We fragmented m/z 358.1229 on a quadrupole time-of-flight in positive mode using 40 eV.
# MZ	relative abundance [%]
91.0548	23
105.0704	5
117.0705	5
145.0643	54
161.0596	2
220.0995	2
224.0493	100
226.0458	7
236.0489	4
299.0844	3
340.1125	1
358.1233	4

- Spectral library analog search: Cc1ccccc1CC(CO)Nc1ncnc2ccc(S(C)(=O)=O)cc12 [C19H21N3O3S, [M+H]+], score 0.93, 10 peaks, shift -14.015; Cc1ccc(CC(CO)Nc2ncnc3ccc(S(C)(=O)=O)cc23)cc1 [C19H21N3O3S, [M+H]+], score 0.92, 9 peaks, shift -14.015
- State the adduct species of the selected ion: [M+H]+
- What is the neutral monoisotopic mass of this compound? 357.1147
- Elemental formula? C18H19N3O3S
- Annotated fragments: 236.0489 C10H10N3O2S+; 117.0705 C9H9+; 105.0704 C8H9+; 91.0548 C7H7+
- Annotated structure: CS(=O)(=O)c1ccc2ncnc(NC(CO)Cc3ccccc3)c2c1
